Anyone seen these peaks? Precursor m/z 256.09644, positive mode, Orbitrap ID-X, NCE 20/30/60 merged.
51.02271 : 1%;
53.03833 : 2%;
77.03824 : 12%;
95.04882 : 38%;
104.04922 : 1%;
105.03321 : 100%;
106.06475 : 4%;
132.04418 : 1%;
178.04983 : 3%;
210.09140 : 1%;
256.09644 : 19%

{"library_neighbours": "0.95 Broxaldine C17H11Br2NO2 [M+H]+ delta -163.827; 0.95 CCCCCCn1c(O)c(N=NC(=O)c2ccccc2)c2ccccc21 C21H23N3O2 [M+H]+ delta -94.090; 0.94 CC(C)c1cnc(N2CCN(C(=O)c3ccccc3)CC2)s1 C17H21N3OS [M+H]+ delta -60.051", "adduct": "[M+H]+", "formula": "C15H13NO3", "class": "Organooxygen compounds / Carbonyl compounds", "smiles": "O=C(c1ccccc1)c1ccc2n1CCC2C(=O)O", "name": "Ketorolac"}
